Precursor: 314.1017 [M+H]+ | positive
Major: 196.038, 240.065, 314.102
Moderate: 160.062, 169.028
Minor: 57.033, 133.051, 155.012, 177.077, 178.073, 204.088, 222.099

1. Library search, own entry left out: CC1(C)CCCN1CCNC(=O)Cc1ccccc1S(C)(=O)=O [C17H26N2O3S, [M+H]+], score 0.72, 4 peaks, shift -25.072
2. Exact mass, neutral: 313.0942
3. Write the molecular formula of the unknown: C12H16ClN5O3
4. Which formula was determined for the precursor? C12H17ClN5O3+
5. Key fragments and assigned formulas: 240.065 C9H11ClN5O+; 196.038 C7H7ClN5+; 178.073 C7H8N5O+; 169.028 C6H6ClN4+; 160.062 C7H6N5+; 155.012 C5H4ClN4+; 133.051 C6H5N4+; 57.033 C3H5O+
6. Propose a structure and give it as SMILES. OCC(O)Cn1cnc(Cl)c2nc(N3CCOCC3)nc1-2
7. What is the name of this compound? 3-[6-chloro-8-(4-morpholinyl)-3H-purin-3-yl]-1,2-propanediol
8. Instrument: Orbitrap ID-X
9. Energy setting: NCE 20/45/60 merged
